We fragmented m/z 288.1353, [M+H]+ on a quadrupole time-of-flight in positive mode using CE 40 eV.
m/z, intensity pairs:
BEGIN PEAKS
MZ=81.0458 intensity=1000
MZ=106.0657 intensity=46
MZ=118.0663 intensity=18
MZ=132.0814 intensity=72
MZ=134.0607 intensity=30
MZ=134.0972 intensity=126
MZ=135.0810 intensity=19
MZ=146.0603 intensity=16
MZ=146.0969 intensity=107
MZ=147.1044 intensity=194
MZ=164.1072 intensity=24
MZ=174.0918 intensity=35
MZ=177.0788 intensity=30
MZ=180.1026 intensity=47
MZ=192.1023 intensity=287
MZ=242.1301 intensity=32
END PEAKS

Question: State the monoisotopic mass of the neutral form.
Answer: 287.1270
Question: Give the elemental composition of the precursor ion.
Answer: C15H18N3O3+
Question: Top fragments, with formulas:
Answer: 192.1023 C11H14NO2+, 147.1044 C10H13N+, 81.0458 C4H5N2+
Question: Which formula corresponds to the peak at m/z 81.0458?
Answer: C4H5N2+
Question: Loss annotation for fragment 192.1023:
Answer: C4H4N2O
Question: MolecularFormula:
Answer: C15H17N3O3
Question: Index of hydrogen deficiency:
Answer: 9
Question: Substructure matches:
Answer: carboxylic acid; amide; benzene ring; pyrazole
Question: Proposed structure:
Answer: CC(C)(C(=O)O)c1ccc(NC(=O)Cn2cccn2)cc1
